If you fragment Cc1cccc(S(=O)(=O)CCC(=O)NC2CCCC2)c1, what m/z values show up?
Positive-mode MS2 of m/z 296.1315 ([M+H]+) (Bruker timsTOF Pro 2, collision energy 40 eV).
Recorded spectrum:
139.022/1.000(C7H7OS+) 111.027/0.270(C6H7S+) 140.107/0.083(C8H14NO+) 77.039/0.043(C6H5+) 91.055/0.042(C7H7+) 72.045/0.033(C3H6NO+) 95.050/0.024(C6H7O+)
Collision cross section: 173.6
